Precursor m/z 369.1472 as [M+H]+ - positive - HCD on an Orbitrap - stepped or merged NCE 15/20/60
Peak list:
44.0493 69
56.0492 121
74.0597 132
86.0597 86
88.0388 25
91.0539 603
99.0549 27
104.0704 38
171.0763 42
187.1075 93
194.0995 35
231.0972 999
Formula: C17H24N2O5S
Smiles: COC(=O)C(C)NC(=O)C(CCSC)NC(=O)OCc1ccccc1
